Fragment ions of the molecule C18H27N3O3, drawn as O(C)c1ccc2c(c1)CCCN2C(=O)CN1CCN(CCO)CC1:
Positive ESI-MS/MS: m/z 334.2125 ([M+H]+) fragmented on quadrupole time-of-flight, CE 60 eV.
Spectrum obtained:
peak_list = [(100.0759,999),(98.0840,803),(70.0652,456),(97.0764,278),(143.1181,196),(83.0606,103),(112.0995,88),(128.0950,87),(82.0654,70),(86.0600,45),(111.0914,31),(72.0804,29),(141.1024,23),(72.0441,21)]
